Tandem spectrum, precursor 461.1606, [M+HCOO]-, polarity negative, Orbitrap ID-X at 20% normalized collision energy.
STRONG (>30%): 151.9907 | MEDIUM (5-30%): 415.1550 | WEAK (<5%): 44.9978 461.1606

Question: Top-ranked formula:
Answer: C21H25ClN4O3
Question: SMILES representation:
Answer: c1cc(OC2C(C)(C)C(NC(=O)c3cnn(CCO)c3)C2(C)C)cc(Cl)c1C#N
Question: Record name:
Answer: Androgen receptor antagonist 1
